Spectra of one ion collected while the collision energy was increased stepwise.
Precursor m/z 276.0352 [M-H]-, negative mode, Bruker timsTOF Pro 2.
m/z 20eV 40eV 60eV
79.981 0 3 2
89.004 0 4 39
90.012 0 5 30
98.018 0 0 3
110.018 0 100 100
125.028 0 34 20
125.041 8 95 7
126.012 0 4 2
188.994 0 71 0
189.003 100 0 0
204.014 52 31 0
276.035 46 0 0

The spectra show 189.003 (C7H6FO3S-) as the strongest signal at low energy, with 110.018 (C6H3FO-) taking its place at high energy.
fragments	204.014 C7H7FNO3S-; 189.003 C7H6FO3S-; 125.041 C7H6FO-; 110.018 C6H3FO-; 89.004 C6HO-
formula	C10H12FNO5S
smiles	Fc1ccc(S(=O)(=O)NC(C)C(=O)O)cc1OC
name	(2R)-2-(4-fluoro-3-methoxybenzenesulfonamido)propanoic acid
